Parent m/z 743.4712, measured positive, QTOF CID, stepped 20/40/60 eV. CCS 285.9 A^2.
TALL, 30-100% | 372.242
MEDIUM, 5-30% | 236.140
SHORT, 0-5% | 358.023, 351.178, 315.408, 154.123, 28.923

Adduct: [2M+H]+
Formula: C20H29N5O2
Smiles: CC(NC(=O)c1ccc(N2CC(C)OC(C)C2)nc1)c1c(C)nn(C)c1C
